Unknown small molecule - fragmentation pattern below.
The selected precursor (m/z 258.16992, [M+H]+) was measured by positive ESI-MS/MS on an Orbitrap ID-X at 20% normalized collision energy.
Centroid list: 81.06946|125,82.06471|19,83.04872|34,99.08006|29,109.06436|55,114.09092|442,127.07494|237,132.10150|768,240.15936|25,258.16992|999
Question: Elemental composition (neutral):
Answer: C13H23NO4
Question: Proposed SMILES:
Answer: COC1CC(CO)N(C(=O)C2CCCOCC2)C1
